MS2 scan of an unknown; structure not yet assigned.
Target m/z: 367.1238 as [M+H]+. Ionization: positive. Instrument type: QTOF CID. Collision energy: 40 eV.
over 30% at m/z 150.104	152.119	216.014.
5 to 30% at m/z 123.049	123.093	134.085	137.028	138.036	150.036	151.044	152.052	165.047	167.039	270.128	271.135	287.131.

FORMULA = C16H19FN4O3S
SMILES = CS(=O)(=O)Nc1ccc(F)cc1C(=O)N1CCCC(c2ccn[nH]2)C1
